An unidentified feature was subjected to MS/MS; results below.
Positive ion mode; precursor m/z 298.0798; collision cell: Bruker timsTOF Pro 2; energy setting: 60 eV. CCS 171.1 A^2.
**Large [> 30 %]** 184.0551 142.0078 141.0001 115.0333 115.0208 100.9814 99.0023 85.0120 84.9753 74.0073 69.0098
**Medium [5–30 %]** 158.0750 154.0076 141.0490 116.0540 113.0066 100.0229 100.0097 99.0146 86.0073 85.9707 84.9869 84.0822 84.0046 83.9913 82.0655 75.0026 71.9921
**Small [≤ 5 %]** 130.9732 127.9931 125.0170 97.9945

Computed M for [M+H]+: 298.0798 - 1.0073 = 297.0725
Tolerance 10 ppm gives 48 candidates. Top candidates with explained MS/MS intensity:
C11H15N5OS2 +2.4 ppm, 100%
C8H13F2N5O3S +6.1 ppm, 100%
C13H13F2N3OS -7.5 ppm, 100%
C13H16ClN3OS +7.6 ppm, 100%
C12H16N3O2PS +8.2 ppm, 100%
Result: C11H15N5OS2 (+2.4 ppm, RDBE 7). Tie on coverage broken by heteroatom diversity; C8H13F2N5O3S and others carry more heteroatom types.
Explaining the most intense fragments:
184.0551 C7H10N3OS+, loss of C4H6N2S
158.0750 C6H12N3S+, loss of C5H4N2OS
142.0078 C4H4N3OS+, loss of C7H12N2S
141.0490 C6H9N2S+, loss of C5H7N3OS
141.0001 C4H3N3OS+, loss of C7H13N2S
115.0333 C4H7N2S+, loss of C7H9N3OS
99.0023 C3H3N2S+, loss of C8H13N3OS
The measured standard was 4-ethyl-N-[5-(2-methylpropyl)-1,3,4-thiadiazol-2-yl]-1,2,3-thiadiazole-5-carboxamide (C11H15N5OS2), SMILES CCc1nnsc1C(=O)Nc1nnc(CC(C)C)s1.
